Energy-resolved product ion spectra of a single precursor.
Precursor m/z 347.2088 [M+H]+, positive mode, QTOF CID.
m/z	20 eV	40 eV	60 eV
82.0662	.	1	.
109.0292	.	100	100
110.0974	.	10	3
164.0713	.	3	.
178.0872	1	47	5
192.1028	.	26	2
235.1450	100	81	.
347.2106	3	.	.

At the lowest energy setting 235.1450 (C13H19N2O2+) is the base peak; at the highest, 109.0292 (C6H5O2+) is.
FRAGMENTS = 235.1450 C13H19N2O2+, 192.1028 C11H14NO2+, 178.0872 C10H12NO2+, 110.0974 C7H12N+, 109.0292 C6H5O2+
FORMULA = C18H26N4O3
SMILES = Cc1occc1C(=O)NC1CCN(C(C)c2nc(C(C)C)no2)CC1
